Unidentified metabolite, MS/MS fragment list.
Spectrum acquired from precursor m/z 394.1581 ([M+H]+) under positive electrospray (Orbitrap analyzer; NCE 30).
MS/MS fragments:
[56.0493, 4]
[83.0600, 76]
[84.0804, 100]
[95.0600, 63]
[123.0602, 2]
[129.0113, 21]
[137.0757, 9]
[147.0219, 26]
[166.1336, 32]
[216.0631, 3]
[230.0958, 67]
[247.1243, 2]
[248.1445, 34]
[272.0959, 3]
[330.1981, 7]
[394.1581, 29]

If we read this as [M+H]+, the neutral should be 394.1581 - 1.0073 = 393.1508 Da.
Mass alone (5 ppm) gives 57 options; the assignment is C19H24FN3O3S, error -3.6 ppm, RDBE 9.
Fragment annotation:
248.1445 C15H19FNO+, loss of C4H6N2O2S
230.0958 C9H16N3O2S+, loss of C10H9FO
147.0219 C4H7N2O2S+, loss of C15H18FNO
137.0757 C9H10F+, loss of C10H15N3O3S
129.0113 C4H5N2OS+, loss of C15H20FNO2
84.0804 C5H10N+, loss of C14H15FN2O3S; tetrahydropyridinium (piperidine type)
83.0600 C4H7N2+, loss of C15H18FNO3S
Spectrum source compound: O=C(CCc1ccc(F)c(C)c1)N1CCC(S(=O)(=O)c2nccn2C)CC1, C19H24FN3O3S.
